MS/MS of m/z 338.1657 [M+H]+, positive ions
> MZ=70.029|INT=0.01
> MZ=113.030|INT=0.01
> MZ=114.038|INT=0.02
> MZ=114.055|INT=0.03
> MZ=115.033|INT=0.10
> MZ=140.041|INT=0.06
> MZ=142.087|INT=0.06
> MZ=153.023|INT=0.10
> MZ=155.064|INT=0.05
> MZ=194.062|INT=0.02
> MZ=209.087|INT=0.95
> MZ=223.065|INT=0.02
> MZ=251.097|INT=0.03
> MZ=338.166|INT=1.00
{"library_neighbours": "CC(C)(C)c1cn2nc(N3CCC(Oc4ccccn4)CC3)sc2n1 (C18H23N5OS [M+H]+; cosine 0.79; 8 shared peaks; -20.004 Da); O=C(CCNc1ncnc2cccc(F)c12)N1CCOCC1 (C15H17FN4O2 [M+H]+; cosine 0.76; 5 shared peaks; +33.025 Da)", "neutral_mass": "337.1572", "formula": "C15H23N5O2S", "fragments": "251.097 C11H15N4OS+, 209.087 C9H13N4S+, 153.023 C5H5N4S+, 142.087 C7H12NO2+", "groups": "amide, morpholine, imidazole", "smiles": "CC(C)(C)c1cn2nc(NCCC(=O)N3CCOCC3)sc2n1", "name": "3-({6-tert-butylimidazo[2,1-b][1,3,4]thiadiazol-2-yl}amino)-1-(morpholin-4-yl)propan-1-one", "instrument": "Bruker timsTOF Pro 2", "collision_energy": "20/40/60 eV combined", "ccs": "191.7"}
